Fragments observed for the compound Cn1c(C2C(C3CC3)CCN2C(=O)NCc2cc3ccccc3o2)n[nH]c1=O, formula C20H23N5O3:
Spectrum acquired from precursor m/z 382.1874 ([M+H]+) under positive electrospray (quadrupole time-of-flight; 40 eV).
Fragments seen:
>30%: 110.097, 131.050
5-30%: 100.051, 192.114
<5%: 77.039, 112.051, 235.119
Ion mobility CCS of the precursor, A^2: 192.5
